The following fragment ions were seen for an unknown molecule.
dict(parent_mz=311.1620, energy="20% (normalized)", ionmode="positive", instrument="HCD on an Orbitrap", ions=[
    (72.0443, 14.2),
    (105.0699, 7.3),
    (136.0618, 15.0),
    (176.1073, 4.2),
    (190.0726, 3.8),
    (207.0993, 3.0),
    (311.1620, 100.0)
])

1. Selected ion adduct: [M+H]+
2. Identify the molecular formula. C16H18N6O
3. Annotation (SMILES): N(C(=O)CCn1cnc2c(N)ncnc21)C(C)c1ccccc1
